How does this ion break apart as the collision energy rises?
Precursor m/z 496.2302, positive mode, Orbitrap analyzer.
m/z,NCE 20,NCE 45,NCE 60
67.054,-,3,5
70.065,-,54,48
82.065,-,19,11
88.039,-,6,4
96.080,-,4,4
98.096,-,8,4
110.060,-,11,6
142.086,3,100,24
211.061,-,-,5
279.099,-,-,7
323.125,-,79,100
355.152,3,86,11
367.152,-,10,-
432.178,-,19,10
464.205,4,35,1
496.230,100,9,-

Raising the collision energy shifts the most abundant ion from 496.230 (C24H30N7O5+) to 323.125 (C16H15N6O2+).
Adduct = [M+H]+
Fragments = 464.205 C23H26N7O4+, 432.178 C22H22N7O3+, 367.152 C18H19N6O3+, 355.152 C17H19N6O3+, 323.125 C16H15N6O2+, 142.086 C7H12NO2+, 110.060 C6H8NO+, 82.065 C5H8N+
Formula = C24H29N7O5
Class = Phenylcarbamic acid esters
Smiles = COC(=O)Nc1ccc(-c2nc(N3CCOCC3)c3cnn(C4CCN(C(=O)OC)CC4)c3n2)cc1
